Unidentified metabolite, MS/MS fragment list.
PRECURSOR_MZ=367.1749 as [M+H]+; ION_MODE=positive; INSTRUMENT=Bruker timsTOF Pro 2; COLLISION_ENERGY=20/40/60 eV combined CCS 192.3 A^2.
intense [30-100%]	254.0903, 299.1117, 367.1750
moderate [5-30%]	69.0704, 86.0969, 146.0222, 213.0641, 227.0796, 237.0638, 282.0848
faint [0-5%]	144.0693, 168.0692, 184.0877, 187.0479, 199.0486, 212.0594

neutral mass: 366.1667
precursor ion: C18H22F3N4O+
formula: C18H21F3N4O
rdbe: 9
groups: amide; pyridine; pyrazole; trifluoromethyl
smiles: Cc1nn(-c2ccc(C(F)(F)F)cn2)c(C)c1CC(=O)NC(C)C1CC1
name: N-(1-cyclopropylethyl)-2-{3,5-dimethyl-1-[5-(trifluoromethyl)pyridin-2-yl]-1H-pyrazol-4-yl}acetamide
